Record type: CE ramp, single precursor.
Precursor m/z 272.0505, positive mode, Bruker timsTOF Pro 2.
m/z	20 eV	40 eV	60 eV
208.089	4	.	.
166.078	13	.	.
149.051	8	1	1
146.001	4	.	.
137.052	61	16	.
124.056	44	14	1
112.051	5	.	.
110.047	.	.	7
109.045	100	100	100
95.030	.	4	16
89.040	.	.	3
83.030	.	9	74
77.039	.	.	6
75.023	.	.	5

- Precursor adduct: [M+H]+
- Identify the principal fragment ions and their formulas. 109.045 C7H6F+; 95.030 C6H4F+
- What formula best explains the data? C10H10FN3O3S
- SMILES: Cc1nc(NS(=O)(=O)Cc2cccc(F)c2)no1
